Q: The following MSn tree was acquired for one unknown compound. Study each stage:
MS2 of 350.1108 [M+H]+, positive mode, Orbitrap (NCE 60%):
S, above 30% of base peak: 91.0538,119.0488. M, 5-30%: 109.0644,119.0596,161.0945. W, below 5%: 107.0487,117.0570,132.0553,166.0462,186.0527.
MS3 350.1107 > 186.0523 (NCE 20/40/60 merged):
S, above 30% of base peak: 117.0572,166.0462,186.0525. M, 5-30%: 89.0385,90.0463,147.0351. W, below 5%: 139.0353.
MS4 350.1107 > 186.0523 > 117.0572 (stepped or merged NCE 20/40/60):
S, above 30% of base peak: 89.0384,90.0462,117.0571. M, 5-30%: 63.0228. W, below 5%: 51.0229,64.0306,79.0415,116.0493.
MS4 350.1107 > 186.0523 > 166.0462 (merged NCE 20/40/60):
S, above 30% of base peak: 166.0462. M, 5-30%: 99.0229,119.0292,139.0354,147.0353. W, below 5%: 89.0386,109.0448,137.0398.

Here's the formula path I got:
C17H15F3N3O2+ -(C8H8N2O2)-> C9H7F3N+ -(CF3)-> C8H7N+
C17H15F3N3O2+ -(C8H8N2O2)-> C9H7F3N+ -(FH)-> C9H6F2N+
FORMULA	C17H14F3N3O2
SMILES	Cc1cccc(C(=O)N2N=C(c3ccncc3)CC2(O)C(F)(F)F)c1
